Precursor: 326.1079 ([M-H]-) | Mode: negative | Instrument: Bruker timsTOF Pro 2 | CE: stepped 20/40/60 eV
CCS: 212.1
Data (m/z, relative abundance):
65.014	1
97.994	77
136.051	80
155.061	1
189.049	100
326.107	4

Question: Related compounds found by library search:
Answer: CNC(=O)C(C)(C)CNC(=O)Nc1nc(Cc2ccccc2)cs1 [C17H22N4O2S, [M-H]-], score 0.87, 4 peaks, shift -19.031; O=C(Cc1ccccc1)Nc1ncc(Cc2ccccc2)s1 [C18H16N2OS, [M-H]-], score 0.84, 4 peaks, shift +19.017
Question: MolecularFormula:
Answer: C16H17N5OS
Question: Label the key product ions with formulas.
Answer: 189.049 C10H9N2S-, 136.051 C6H6N3O-, 97.994 C3H2N2S-
Question: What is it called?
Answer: 1-(5-benzyl-1,3-thiazol-2-yl)-3-(3,5-dimethyl-1H-pyrazol-4-yl)urea
Question: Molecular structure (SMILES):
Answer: Cc1n[nH]c(C)c1NC(=O)Nc1ncc(Cc2ccccc2)s1
